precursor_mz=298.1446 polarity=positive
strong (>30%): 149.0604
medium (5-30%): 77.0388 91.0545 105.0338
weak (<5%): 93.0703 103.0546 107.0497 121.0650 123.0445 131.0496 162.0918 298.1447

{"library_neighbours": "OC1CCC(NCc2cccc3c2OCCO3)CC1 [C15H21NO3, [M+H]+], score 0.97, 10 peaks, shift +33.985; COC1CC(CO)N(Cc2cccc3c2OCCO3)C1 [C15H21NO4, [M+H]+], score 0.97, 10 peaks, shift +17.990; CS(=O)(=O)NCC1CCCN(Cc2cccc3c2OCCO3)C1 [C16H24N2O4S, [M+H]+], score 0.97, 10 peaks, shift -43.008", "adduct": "[M+H]+", "candidate_formulas": "C18H19NO3 (+2.8 ppm), C16H16FN5 (-5.6 ppm), C15H23NO3S (-8.6 ppm), C13H17F2N5O (-9.4 ppm); 25 CHNOPSFCl formulas within 10 ppm", "formula": "C18H19NO3", "smiles": "c1ccc2c(c1)CC(CNCc1cccc3c1OCCO3)O2", "instrument": "Bruker timsTOF Pro 2", "collision_energy": "stepped 20/40/60 eV", "ccs": "170.5"}
